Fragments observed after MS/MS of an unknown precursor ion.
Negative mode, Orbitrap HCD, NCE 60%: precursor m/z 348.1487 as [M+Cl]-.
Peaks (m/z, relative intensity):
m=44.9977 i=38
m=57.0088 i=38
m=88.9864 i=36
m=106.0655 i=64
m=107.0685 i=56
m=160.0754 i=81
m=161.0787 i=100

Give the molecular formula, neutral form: C18H23N3O2. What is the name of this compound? 1-[2-(DIMETHYLAMINO)ETHYL]-N-[(3-METHYLPHENYL)METHYL]-6-OXO-1,6-DIHYDROPYRIDINE-3-CARBOXAMIDE. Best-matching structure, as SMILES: Cc1cccc(CNC(=O)c2ccc(=O)n(CCN(C)C)c2)c1.
